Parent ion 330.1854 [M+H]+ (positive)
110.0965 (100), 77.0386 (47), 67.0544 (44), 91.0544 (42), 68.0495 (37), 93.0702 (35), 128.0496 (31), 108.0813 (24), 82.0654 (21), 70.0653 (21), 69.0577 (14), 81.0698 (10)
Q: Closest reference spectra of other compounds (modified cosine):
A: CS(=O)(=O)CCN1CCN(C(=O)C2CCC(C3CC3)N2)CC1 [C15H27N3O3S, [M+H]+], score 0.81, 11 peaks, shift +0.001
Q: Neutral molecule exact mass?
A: 329.1773
Q: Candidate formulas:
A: C15H27N3O3S (+2.5 ppm), C14H29ClFNO4 (+3.7 ppm), C16H20FN7 (+5.2 ppm), C12H25F2N3O5 (+5.8 ppm), C14H26F3NO4 (-9.9 ppm); 33 CHNOPSFCl formulas within 10 ppm
Q: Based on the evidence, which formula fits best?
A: C15H27N3O3S
Q: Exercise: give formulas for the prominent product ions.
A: 110.0965 C7H12N+; 108.0813 C7H10N+; 93.0702 C7H9+; 91.0544 C7H7+; 82.0654 C5H8N+; 77.0386 C6H5+; 68.0495 C4H6N+; 67.0544 C5H7+
Q: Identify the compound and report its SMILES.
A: CC(C)NS(=O)(=O)C1CCN(C(=O)C2CCC(C3CC3)N2)C1
Q: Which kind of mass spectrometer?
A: Bruker timsTOF Pro 2
Q: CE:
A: 60 eV
Q: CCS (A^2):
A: 178.9
